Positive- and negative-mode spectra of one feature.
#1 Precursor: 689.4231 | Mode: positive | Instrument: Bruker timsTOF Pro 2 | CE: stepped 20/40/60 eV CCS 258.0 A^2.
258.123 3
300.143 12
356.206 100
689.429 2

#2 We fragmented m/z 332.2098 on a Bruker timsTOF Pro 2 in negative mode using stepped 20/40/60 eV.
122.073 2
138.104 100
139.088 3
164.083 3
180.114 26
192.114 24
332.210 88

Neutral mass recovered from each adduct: 333.2169 from 689.4231 as [2M+Na]+, 333.2171 from 332.2098 as [M-H]-.
Write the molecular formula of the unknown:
C17H27N5O2
What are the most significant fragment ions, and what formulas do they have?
from the [2M+Na]+ precursor, 356.206 C17H27N5NaO2+, 300.143 C13H19N5NaO2+
Resolved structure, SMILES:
CC(C)(C)c1cc(NC(=O)CCCc2nc(C(C)(C)C)no2)[nH]n1
